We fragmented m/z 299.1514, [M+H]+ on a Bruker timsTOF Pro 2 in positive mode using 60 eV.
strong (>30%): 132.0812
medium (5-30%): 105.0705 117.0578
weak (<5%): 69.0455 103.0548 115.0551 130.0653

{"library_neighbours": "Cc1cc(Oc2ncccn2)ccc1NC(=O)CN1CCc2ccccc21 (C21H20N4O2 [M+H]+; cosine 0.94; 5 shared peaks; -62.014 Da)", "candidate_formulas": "C10H24Cl2N6 (+0.6 ppm), C9H18N10S (+1.5 ppm), C16H18N4O2 (+3.8 ppm), C13H22N4O2S (-7.5 ppm), C11H16F2N8 (-8.3 ppm); 29 CHNOPSFCl formulas within 10 ppm", "formula": "C16H18N4O2", "smiles": "NC(=O)C1c2ccccc2CCN1C(=O)CCn1cccn1", "name": "2-[3-(1H-pyrazol-1-yl)propanoyl]-1,2,3,4-tetrahydroisoquinoline-1-carboxamide"}
